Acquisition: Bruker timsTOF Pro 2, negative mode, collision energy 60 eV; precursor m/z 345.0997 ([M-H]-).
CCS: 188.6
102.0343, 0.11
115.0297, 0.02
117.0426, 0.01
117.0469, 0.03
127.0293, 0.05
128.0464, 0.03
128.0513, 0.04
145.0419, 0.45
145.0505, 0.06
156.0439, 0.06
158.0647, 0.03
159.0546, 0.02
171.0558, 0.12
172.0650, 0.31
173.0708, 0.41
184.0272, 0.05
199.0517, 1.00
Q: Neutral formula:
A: C19H14N4O3
Q: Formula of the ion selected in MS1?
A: C19H13N4O3-
Q: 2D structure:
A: Cc1cc(O)c2cc(NC(=O)c3n[nH]c(=O)c4ccccc34)ccc2n1
